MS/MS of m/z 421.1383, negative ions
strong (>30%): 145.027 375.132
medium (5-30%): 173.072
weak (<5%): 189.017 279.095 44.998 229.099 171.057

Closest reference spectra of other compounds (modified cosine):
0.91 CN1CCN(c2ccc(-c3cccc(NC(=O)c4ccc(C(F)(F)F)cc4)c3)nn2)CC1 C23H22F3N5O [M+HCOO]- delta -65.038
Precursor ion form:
[M+HCOO]-
Give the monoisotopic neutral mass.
376.1399
What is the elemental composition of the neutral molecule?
C20H19F3N2O2
Identify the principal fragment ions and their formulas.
375.132 C20H18F3N2O2-; 173.072 C10H9N2O-; 145.027 C7H4F3-
Annotated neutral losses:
CH2O2 (formic acid from the adduct) to 375.132
Notes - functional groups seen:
amide, benzene ring, trifluoromethyl
Any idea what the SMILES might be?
c1cc(NC(=O)c2ccccc2C(F)(F)F)cc2c1CCCN2C(=O)CC
Instrument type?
Orbitrap ID-X
CE:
merged NCE 15/20/60
